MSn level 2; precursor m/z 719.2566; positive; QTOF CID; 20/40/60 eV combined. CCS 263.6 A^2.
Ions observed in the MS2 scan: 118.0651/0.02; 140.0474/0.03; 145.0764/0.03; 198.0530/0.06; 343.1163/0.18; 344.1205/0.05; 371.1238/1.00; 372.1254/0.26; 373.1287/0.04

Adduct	[2M+Na]+
Neutral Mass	348.1335
Formula	C18H16N6O2
Fragments	371.1238 C18H16N6NaO2+, 145.0764 C9H9N2+
Smiles	COc1ccc(-c2nc(Cn3nnc(-c4ccc(C)cc4)n3)no2)cc1
